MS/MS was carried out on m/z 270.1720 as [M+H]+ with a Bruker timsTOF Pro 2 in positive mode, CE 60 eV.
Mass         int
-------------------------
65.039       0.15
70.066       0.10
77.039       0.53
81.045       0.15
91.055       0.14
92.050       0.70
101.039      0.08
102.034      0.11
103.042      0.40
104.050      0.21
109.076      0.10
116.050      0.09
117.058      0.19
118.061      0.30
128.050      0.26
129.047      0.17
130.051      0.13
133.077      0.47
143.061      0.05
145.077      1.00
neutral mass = 269.1640
formula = C15H19N5
smiles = CC(Cn1cccn1)NCc1nc2ccccc2n1C
name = [(1-methyl-1H-1,3-benzodiazol-2-yl)methyl][1-(1H-pyrazol-1-yl)propan-2-yl]amine
